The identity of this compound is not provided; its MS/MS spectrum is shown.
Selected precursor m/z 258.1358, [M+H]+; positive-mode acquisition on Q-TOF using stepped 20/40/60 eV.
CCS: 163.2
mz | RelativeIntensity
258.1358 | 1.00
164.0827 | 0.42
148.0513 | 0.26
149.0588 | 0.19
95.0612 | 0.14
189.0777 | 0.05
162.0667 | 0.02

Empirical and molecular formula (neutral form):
C13H15N5O
What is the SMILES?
Cc1cnc(C(=O)Nc2cnc(C(C)C)nc2)cn1
